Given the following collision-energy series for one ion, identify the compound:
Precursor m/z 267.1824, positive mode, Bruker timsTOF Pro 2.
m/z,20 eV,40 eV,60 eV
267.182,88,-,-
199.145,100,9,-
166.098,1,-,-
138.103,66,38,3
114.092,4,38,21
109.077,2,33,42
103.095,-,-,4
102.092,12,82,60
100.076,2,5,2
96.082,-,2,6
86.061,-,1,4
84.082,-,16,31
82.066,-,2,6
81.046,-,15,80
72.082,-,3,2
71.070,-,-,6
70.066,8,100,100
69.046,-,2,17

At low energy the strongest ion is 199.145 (C10H19N2O2+), but at high energy 70.066 (C4H8N+) outgrows it.
ADDUCT: [M+H]+
FRAGMENTS: 199.145 C10H19N2O2+, 138.103 C7H12N3+, 114.092 C6H12NO+, 109.077 C6H9N2+, 102.092 C5H12NO+, 84.082 C5H10N+, 81.046 C4H5N2+, 70.066 C4H8N+
FORMULA: C13H22N4O2
SMILES: CC(Cn1cccn1)NCC(=O)N1CCOC(C)C1
NAME: 1-(2-methylmorpholin-4-yl)-2-{[1-(1H-pyrazol-1-yl)propan-2-yl]amino}ethan-1-one
